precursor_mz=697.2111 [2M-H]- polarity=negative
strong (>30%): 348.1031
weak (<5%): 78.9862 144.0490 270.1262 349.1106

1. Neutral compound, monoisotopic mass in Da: 349.1096
2. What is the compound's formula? C16H19N3O4S
3. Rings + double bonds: 9
4. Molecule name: N-[1-(2-hydroxyquinoline-4-carbonyl)piperidin-3-yl]methanesulfonamide
5. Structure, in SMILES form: CS(=O)(=O)NC1CCCN(C(=O)c2cc(O)nc3ccccc23)C1
6. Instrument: Bruker timsTOF Pro 2
7. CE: 20/40/60 eV combined
8. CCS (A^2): 241.6
